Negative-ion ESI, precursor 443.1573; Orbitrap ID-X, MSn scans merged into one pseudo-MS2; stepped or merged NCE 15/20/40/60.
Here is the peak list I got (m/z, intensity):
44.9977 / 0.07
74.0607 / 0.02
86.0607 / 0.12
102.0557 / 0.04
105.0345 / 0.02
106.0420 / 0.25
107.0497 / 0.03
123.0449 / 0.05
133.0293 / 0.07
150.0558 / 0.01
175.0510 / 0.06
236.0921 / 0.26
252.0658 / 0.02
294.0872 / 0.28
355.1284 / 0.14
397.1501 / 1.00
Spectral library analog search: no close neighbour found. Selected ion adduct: [M+HCOO]-. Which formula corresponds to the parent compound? C20H22N4O5. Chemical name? Camostat Mesilate. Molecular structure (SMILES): CN(C)C(=O)COC(=O)Cc1ccc(OC(=O)c2ccc(N=C(N)N)cc2)cc1.
